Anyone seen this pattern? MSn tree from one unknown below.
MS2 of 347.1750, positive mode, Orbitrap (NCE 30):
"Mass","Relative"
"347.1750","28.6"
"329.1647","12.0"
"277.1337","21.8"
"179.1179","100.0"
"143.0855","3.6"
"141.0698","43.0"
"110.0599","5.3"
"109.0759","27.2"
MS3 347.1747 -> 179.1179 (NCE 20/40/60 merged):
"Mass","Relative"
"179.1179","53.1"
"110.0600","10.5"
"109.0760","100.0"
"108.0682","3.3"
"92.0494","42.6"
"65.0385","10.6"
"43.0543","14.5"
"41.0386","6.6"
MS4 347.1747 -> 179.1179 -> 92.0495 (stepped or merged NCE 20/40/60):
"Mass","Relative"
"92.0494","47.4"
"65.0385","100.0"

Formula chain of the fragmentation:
C22H23N2O2+ -(C12H8O)-> C10H15N2O+ -(C4H9NO)-> C6H6N+
1. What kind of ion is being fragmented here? [M+H]+
2. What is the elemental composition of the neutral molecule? C22H22N2O2
3. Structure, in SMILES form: CC(C)C(=O)Nc1cccc(NC(=O)Cc2cccc3ccccc23)c1
4. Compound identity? 2-methyl-N-{3-[(1-naphthylacetyl)amino]phenyl}propanamide
